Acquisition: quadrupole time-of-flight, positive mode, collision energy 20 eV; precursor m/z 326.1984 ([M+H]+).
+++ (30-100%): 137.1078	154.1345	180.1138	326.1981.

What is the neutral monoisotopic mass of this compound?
325.1903
What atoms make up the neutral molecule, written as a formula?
C18H23N5O
Can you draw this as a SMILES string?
CC(C)Cn1ccnc1CNC(=O)NCCc1cccc(C#N)c1
Which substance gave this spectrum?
1-[2-(3-cyanophenyl)ethyl]-3-{[1-(2-methylpropyl)-1H-imidazol-2-yl]methyl}urea
